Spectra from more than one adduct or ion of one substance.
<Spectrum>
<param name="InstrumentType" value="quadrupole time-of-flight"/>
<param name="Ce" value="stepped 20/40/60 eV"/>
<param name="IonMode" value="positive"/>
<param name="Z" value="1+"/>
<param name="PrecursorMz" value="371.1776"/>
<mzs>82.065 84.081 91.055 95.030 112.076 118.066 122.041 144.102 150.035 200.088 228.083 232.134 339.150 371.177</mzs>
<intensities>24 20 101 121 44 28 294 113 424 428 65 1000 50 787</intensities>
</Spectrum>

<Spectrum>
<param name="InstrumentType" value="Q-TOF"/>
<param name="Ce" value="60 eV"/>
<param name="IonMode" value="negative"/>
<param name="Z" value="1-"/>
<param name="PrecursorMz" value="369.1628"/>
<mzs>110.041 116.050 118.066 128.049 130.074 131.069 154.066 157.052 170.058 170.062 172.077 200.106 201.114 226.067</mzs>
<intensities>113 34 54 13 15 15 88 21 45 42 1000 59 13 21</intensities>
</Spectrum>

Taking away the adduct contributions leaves 370.1703 from 371.1776 as [M+H]+, 370.1701 from 369.1628 as [M-H]-.
{"formula": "C21H23FN2O3", "fragments": "from the [M-H]- precursor, 200.106 C13H14NO-, 172.077 C11H10NO-, 154.066 C11H8N-, 118.066 C8H8N-, 110.041 C6H5FN-", "smiles": "COC(=O)C1CCN(C(C(=O)Nc2ccc(F)cc2)c2ccccc2)CC1", "name": "methyl 1-{[(4-fluorophenyl)carbamoyl](phenyl)methyl}piperidine-4-carboxylate"}
